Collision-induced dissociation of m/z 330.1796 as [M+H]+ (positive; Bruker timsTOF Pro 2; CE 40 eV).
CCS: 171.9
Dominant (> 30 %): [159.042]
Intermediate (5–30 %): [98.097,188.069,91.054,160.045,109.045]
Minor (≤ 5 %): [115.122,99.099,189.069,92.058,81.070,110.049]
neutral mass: 329.1715
precursor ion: C16H23F3N3O+
fragments: 188.069 C9H9F3N+, 159.042 C8H6F3+, 98.097 C6H12N+, 91.054 C7H7+
diagnostic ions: 91.054 = benzyl/tropylium
formula: C16H22F3N3O
rdbe: 6
groups: amide, primary amine, secondary amine, benzene ring, piperidine, trifluoromethyl
smiles: C(F)(F)(F)C(NCC(=O)N1CCC(N)CC1C)c1ccccc1
